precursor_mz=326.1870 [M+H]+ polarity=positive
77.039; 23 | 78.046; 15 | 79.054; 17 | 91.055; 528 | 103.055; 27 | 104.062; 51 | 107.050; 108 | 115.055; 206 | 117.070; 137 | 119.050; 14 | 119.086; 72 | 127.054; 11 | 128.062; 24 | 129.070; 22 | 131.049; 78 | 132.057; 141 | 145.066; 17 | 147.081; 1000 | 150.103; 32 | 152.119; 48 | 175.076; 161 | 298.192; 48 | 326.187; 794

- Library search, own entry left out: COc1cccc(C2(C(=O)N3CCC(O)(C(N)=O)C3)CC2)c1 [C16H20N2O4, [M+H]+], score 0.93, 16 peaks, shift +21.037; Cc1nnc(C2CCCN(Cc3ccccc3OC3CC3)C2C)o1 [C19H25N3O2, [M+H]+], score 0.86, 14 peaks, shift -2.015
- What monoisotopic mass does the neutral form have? 325.1790
- Candidate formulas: C11H25ClFN7O (+1.3 ppm), C19H23N3O2 (+2.1 ppm), C12H28FN5S2 (+8.3 ppm); 27 CHNOPSFCl formulas within 10 ppm
- Write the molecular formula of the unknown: C19H23N3O2
- Product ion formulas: 147.081 C10H11O+, 115.055 C9H7+, 91.055 C7H7+
- Inferred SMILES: c1cc(C2CCCN(C(=O)C3(c4cccc(OC)c4)CC3)C2)[nH]n1
- Which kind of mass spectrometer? Bruker timsTOF Pro 2
- Collision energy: stepped 20/40/60 eV
- Collision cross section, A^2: 175.1
